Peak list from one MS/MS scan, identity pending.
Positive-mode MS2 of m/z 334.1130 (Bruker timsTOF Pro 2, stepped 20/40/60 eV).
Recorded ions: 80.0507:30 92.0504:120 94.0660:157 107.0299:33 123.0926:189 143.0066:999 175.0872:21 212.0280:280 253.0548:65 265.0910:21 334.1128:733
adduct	[M+H]+
neutral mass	333.1044
precursor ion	C17H18ClFN3O+
fragments	253.0548 C12H11ClFN2O+; 212.0280 C10H8ClFNO+; 143.0066 C7H5ClF+; 107.0299 C7H4F+
formula	C17H17ClFN3O
rdbe	10
groups	lactam, secondary amine, benzene ring, pyridine, aryl fluoride, aryl chloride
smiles	CN1C(=O)CC(NCc2ccc(F)cc2Cl)C1c1cccnc1
name	(4R,5S)-4-{[(2-chloro-4-fluorophenyl)methyl]amino}-1-methyl-5-(pyridin-3-yl)pyrrolidin-2-one
